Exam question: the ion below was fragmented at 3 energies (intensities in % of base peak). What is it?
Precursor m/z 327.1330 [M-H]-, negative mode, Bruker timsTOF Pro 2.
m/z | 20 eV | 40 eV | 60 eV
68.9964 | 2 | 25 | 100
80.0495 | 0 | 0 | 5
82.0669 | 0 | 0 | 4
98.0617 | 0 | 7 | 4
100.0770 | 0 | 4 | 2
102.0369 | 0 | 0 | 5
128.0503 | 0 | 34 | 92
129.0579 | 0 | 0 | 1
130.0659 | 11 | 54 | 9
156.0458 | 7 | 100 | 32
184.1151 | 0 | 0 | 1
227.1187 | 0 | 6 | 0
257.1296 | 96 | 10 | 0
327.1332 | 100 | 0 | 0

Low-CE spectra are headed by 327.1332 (C16H18F3N2O2-); high-CE spectra are headed by 68.9964 (CF3-).
Fragments	257.1296 C15H17N2O2-; 156.0458 C10H6NO-; 130.0659 C9H8N-; 128.0503 C9H6N-; 68.9964 CF3-
Formula	C16H19F3N2O2
Smiles	O=C(NC1(C(F)(F)F)CCc2ccccc21)N1CCCC1CO
